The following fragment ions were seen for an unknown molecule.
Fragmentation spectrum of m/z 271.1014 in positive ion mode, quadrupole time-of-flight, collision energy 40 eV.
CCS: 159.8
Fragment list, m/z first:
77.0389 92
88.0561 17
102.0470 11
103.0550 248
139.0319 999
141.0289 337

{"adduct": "[M+H]+", "neutral_mass": "270.0935", "precursor_ion": "C13H17ClFN2O+", "fragments": "103.0550 C5H8FO+, 77.0389 C6H5+", "diagnostic_ions": "77.0389 = phenyl", "formula": "C13H16ClFN2O", "rdbe": "6", "groups": "amide, tertiary amine, benzene ring, pyrrolidine, aryl chloride", "smiles": "NC(=O)C1CC(F)CN1Cc1ccc(C)c(Cl)c1"}
